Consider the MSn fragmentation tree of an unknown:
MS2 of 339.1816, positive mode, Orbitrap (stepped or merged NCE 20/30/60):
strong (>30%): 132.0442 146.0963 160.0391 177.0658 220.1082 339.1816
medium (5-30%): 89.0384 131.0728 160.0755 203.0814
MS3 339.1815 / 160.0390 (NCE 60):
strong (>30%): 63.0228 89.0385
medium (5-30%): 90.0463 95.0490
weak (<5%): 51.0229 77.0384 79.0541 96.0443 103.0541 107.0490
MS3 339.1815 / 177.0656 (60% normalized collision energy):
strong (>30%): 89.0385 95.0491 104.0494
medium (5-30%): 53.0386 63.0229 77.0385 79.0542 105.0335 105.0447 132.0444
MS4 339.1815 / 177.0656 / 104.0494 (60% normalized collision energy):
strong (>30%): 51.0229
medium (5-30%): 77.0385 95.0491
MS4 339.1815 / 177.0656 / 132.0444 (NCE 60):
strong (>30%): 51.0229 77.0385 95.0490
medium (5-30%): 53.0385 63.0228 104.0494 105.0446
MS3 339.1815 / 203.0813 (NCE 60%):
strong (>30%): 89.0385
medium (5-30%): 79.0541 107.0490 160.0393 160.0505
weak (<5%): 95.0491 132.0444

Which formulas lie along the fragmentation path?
C19H23N4O2+, minus C10H17N3 gives C9H6NO2+
C19H23N4O2+, minus C10H14N2 gives C9H9N2O2+, minus C2H3NO2 gives C7H6N+
C19H23N4O2+, minus C10H14N2 gives C9H9N2O2+, minus CH3NO gives C8H6NO+
C19H23N4O2+, minus C8H12N2 gives C11H11N2O2+
Question: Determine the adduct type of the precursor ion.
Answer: [M+H]+
Question: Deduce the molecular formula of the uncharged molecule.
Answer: C19H22N4O2
Question: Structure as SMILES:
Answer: CN1CCN(C(=O)c2ccc(CNC(N)=O)cc2)Cc2ccccc21
